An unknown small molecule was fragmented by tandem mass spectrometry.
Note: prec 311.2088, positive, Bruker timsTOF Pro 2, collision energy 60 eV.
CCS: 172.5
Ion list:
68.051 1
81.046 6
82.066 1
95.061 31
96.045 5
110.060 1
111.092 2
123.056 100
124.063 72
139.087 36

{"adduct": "[M+H]+", "neutral_mass": "310.2005", "precursor_ion": "C15H27N4O3+", "fragments": "139.087 C7H11N2O+; 124.063 C6H8N2O+; 123.056 C6H7N2O+", "formula": "C15H26N4O3", "rdbe": "5", "smiles": "CNC(=O)CC1(O)CCCN(Cc2c(C)nn(C)c2OC)C1"}
